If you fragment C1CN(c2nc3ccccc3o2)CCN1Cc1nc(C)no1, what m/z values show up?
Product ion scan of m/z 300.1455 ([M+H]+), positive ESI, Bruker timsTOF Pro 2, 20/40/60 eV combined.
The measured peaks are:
m/z	Abund	Annotation
80.050	0.08	C5H6N+
82.066	0.17	C5H8N+
93.034	0.02
134.059	0.05
135.056	0.12	C7H7N2O+
147.056	0.02	C8H7N2O+
161.072	0.26	C9H9N2O+
173.072	0.05	C10H9N2O+
187.087	0.04	C11H11N2O+
216.114	1.00	C12H14N3O+
300.146	0.19	C15H18N5O2+
CCS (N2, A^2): 174.0
